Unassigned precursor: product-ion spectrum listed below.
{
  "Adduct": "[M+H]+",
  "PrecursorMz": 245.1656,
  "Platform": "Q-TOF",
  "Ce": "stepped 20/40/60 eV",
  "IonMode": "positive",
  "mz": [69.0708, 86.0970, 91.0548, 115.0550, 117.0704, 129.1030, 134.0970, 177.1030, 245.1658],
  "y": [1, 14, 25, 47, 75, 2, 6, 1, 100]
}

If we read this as [M+H]+, the neutral should be 245.1656 - 1.0073 = 244.1583 Da.
Filtering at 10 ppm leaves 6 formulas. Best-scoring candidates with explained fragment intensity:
C12H21FN2O2 -1.6 ppm, 9%
C15H20N2O +3.1 ppm, 99%
C8H17FN8 +9.4 ppm, 70%
m/z 129.1030 fits C15H20N2O (as C6H13N2O+) and rules out C8H17FN8.
Scoring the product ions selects C15H20N2O (mass error +3.1 ppm, RDBE 7).
Fragment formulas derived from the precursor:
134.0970 C9H12N+, loss of C6H9NO
117.0704 C9H9+, loss of C6H12N2O
115.0550 C9H7+, loss of C6H14N2O
91.0548 C7H7+, loss of C8H14N2O; benzyl/tropylium
86.0970 C5H12N+, loss of C10H9NO
Fragment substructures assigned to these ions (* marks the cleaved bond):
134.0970 *NC1Cc2ccccc2C1
117.0704 *C1Cc2ccccc2C1
115.0550 *C1Cc2ccccc2C1
86.0970 *NCCC1CC1
It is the C15H20N2O compound drawn as O=C(NCCC1CC1)NC1Cc2ccccc2C1.
